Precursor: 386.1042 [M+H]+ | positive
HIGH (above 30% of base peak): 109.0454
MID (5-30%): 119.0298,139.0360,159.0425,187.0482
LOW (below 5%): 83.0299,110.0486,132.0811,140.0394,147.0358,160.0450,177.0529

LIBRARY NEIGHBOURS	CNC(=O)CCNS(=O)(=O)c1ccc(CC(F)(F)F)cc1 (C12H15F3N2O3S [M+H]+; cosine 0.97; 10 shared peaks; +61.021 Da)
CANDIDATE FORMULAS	C18H18F3NO3S (+2.5 ppm), C10H15ClF3N9O2 (-5.2 ppm), C13H19N7O3S2 (-5.6 ppm), C14H22Cl2F5NO (-7.6 ppm); 146 CHNOPSFCl formulas within 10 ppm
FORMULA	C18H18F3NO3S
SMILES	O=S(=O)(c1ccc(CC(F)(F)F)cc1)N1CCOCC1c1ccccc1
NAME	3-phenyl-4-[4-(2,2,2-trifluoroethyl)benzenesulfonyl]morpholine
INSTRUMENT	Bruker timsTOF Pro 2
COLLISION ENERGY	60 eV
CCS	174.7
